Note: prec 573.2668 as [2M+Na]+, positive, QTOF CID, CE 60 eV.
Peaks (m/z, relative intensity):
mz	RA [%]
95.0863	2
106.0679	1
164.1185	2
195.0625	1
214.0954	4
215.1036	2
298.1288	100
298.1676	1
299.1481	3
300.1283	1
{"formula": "C13H17N5O2", "fragments": "214.0954 C10H13N3NaO+", "smiles": "Cc1c[nH]nc1C(=O)NC1CCCC1Oc1cn[nH]c1", "name": "4-methyl-N-[(1S,2R)-2-(1H-pyrazol-4-yloxy)cyclopentyl]-1H-pyrazole-3-carboxamide"}
